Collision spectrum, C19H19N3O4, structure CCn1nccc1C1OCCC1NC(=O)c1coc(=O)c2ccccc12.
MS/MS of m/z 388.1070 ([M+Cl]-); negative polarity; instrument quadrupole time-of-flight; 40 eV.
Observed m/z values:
101.0403:100 117.0474:3 145.0293:48 186.0213:2 188.0366:4 308.1414:4 352.1304:13
CCS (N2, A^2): 263.6
